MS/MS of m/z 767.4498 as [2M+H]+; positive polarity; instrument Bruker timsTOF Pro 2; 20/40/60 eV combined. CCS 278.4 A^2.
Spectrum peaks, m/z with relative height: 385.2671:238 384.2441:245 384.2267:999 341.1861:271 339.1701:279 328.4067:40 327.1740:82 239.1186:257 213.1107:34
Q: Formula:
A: C22H29N3O3
Q: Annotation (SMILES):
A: OC1(CN(C)C(=O)c2c3c(nc4ccccc24)CCN(CC)C3)CCOCC1
